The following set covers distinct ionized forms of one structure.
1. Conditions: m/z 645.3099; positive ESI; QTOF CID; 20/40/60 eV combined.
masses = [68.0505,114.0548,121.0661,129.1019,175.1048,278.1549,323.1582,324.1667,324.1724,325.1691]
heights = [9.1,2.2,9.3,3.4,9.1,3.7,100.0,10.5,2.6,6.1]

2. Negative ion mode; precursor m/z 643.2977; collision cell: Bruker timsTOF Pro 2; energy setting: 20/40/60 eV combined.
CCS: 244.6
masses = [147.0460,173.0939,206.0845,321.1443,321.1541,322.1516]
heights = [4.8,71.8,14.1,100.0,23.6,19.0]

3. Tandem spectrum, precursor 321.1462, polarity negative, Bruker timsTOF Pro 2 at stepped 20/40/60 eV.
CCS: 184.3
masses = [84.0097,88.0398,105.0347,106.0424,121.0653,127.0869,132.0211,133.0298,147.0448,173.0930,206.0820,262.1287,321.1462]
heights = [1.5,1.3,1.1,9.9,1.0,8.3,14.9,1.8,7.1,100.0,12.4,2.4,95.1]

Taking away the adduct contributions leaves 322.1513 from 645.3099 as [2M+H]+, 322.1525 from 643.2977 as [2M-H]-, 322.1535 from 321.1462 as [M-H]-.
1. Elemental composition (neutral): C16H22N2O5
2. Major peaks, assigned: from the [2M+H]+ precursor, 323.1582 C16H23N2O5+, 129.1019 C6H13N2O+, 121.0661 C8H9O+, 68.0505 C4H6N+
3. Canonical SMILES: O=C(Cc1ccc(OC)cc1)N1CC(O)C(N(C)CC(=O)O)C1
